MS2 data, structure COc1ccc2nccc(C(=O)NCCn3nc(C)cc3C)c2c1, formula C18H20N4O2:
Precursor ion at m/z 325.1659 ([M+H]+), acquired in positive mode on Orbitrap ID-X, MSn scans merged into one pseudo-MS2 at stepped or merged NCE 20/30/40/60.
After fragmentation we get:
{"peaks": [[88.031,0.06],[103.054,0.05],[115.042,0.06,"C8H5N+"],[116.026,0.05],[123.092,0.05,"C7H11N2+"],[142.052,0.27,"C9H6N2+"],[143.036,0.06,"C9H5NO+"],[158.060,0.42,"C10H8NO+"],[159.068,0.11,"C10H9NO+"],[170.047,0.05,"C10H6N2O+"],[174.091,0.05],[185.071,0.32,"C11H9N2O+"],[186.055,0.15,"C11H8NO2+"],[201.102,0.07,"C12H13N2O+"],[229.097,1.00,"C13H13N2O2+"],[325.166,0.41,"C18H21N4O2+"]]}
